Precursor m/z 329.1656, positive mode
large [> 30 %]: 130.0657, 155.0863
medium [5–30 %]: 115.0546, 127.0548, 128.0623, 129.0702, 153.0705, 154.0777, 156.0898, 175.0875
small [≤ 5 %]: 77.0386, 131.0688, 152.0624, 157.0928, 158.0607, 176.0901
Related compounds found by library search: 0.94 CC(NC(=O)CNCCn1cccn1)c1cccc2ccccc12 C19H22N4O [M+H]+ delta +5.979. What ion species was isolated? [M+H]+. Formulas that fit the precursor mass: C19H21FN2O2 (-1.2 ppm), C22H20N2O (+2.3 ppm), C14H30ClO4P (+4.0 ppm); 42 CHNOPSFCl formulas within 10 ppm. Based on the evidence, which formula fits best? C22H20N2O. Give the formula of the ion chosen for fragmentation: C22H21N2O+. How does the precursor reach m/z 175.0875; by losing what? C12H10. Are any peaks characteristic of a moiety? 130.0657 = indolylmethyl (quinolinium), 77.0386 = phenyl. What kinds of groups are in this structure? amide; benzene ring; indole. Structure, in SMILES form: CC(NC(=O)Cc1c[nH]c2ccccc12)c1ccc2ccccc2c1. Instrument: Bruker timsTOF Pro 2. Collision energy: 20/40/60 eV combined. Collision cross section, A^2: 182.2.
